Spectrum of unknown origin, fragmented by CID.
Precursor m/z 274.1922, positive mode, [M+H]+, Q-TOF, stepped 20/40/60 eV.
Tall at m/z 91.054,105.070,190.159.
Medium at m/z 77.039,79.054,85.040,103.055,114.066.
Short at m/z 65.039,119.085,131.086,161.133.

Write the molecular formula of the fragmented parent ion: C16H24N3O+. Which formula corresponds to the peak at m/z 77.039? C6H5+. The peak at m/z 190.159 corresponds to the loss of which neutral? C3H4N2O. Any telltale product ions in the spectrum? 91.054 = benzyl/tropylium, 77.039 = phenyl. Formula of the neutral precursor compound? C16H23N3O. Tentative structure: C(c1ccccc1)C(NCc1nnc(C)o1)C(C)(C)C.
